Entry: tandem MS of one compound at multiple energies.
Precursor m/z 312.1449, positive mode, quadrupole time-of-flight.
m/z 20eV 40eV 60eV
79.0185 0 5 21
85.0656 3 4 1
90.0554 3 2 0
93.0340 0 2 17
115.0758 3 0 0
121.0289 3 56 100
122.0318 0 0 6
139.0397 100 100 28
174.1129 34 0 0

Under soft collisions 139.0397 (C7H7O3+) leads; under hard collisions 121.0289 (C7H5O2+) leads.
Ionization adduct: [M+H]+
Major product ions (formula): 174.1129 C8H16NO3+, 139.0397 C7H7O3+, 121.0289 C7H5O2+, 93.0340 C6H5O+, 79.0185 C5H3O+
Neutral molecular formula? C15H21NO6
Any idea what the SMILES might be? Cc1oc(CN(C)C(=O)COCC2CCCO2)cc1C(=O)O
